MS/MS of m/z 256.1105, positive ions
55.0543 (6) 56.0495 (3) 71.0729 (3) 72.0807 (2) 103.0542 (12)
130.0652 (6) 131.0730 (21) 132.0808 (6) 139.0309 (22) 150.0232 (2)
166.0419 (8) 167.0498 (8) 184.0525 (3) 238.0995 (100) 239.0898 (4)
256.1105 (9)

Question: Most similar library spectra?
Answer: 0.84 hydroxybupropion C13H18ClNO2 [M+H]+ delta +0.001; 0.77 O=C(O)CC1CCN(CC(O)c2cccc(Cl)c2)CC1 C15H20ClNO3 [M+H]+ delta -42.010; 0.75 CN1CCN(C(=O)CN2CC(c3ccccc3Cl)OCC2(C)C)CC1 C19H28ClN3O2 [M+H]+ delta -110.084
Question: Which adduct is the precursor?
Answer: [M+H]+
Question: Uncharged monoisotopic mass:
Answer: 255.1026
Question: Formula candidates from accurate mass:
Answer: C10H19ClFNO3 (-2.1 ppm), C13H18ClNO2 (+2.4 ppm), C11H17N3O2S (-3.6 ppm), C9H11F2N7 (-4.6 ppm); 8 CHNOPSFCl formulas within 5 ppm
Question: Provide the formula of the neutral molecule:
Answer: C13H18ClNO2
Question: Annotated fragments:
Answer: 238.0995 C13H17ClNO+, 166.0419 C9H9ClN+, 139.0309 C8H8Cl+, 131.0730 C9H9N+, 103.0542 C8H7+
Question: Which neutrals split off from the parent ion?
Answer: H2O (water) to 238.0995
Question: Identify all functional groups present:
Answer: alcohol, secondary amine, benzene ring, morpholine, aryl chloride
Question: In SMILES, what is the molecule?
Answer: CC1(C)COC(O)(c2cccc(Cl)c2)C(C)N1
Question: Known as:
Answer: Radafaxine
Question: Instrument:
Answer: Orbitrap ID-X
Question: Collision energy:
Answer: stepped or merged NCE 15/20/60
